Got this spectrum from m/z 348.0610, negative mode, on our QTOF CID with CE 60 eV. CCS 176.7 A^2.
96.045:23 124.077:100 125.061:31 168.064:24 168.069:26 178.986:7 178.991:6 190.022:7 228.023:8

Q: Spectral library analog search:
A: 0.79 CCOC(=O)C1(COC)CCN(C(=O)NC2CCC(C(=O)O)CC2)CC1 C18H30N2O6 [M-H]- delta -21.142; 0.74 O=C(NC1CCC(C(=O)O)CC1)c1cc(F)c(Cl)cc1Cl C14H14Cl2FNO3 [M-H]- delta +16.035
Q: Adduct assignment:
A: [M-H]-
Q: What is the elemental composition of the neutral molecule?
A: C15H15ClF3NO3
Q: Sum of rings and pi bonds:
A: 7
Q: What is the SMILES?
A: c1(C(=O)NC2CCC(C(=O)O)CC2)cc(Cl)cc(C(F)(F)F)c1
